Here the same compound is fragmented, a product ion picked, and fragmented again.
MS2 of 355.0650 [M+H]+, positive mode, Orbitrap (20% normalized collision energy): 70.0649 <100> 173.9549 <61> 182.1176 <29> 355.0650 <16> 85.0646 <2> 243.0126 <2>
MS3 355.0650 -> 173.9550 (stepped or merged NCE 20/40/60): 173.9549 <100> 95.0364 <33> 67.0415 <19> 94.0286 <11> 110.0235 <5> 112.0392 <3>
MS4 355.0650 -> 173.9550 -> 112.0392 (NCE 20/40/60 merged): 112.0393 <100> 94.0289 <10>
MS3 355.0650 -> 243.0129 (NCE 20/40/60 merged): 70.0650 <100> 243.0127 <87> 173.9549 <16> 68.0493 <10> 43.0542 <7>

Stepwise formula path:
C15H20BrN2O3+ -(C10H15NO2)-> C5H5BrNO+
C15H20BrN2O3+ -(C6H8O2)-> C9H12BrN2O+
Formula	C15H19BrN2O3
Smiles	O=C(C1CCOCC1)N1CCC(Oc2ccncc2Br)C1
